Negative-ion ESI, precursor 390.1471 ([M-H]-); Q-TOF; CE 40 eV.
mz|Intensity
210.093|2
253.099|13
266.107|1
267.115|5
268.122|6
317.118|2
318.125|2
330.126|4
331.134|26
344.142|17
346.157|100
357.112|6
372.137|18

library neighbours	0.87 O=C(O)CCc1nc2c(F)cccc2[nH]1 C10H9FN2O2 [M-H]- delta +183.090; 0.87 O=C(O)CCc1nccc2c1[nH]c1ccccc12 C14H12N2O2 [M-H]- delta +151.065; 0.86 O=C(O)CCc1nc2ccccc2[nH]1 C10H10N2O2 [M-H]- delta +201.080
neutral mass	391.1532
formula	C22H21N3O4
fragments	372.137 C22H18N3O3-; 357.112 C21H15N3O3-; 346.157 C21H20N3O2-; 344.142 C21H18N3O2-; 330.126 C20H16N3O2-; 268.122 C16H16N2O2-; 267.115 C16H15N2O2-; 253.099 C15H13N2O2-
neutral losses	H2O (water) to 372.137, CO2 (carbon dioxide) to 346.157, CH2O2 (formic acid (or H2O + CO)) to 344.142, C2H4O2 (acetic acid) to 330.126
smiles	Cc1cc(C=Cc2nc(C)c(CCC(=O)O)c(=O)[nH]2)ccc1Oc1cccnc1
